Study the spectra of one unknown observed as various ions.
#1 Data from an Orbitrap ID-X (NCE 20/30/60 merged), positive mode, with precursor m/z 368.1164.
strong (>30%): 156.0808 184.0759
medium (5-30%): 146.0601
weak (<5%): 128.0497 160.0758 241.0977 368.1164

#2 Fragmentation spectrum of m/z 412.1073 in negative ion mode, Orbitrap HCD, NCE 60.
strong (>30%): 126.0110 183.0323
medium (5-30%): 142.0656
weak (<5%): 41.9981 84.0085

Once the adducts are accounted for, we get 367.1091 from 368.1164 as [M+H]+, 367.1091 from 412.1073 as [M+HCOO]-.
Which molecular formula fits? C20H18ClN3O2
Product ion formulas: from the [M+HCOO]- precursor, 183.0323 C8H8ClN2O-; 142.0656 C10H8N-; 126.0110 C6H5ClN-
Predicted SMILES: O=C(CCc1ccc2ccccc2n1)NCC(=O)Nc1ccc(Cl)cc1
